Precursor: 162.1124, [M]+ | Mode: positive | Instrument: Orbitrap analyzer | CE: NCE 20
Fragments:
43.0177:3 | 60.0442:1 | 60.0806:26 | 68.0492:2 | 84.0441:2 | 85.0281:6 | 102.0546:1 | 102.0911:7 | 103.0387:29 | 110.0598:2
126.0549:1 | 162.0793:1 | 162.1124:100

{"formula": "C7H16NO3+", "np_class": "Fatty acids; Fatty esters", "groups": "carboxylic acid, alcohol, quaternary ammonium", "smiles": "C[N+](C)(C)CC(O)CC(=O)O", "name": "L-carnitine", "reported_from": "Homo sapiens, Caenorhabditis elegans"}
